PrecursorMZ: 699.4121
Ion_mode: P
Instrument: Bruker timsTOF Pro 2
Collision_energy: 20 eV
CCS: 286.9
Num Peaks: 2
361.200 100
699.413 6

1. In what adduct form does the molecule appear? [2M+Na]+
2. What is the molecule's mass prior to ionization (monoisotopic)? 338.2107
3. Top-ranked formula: C20H26N4O
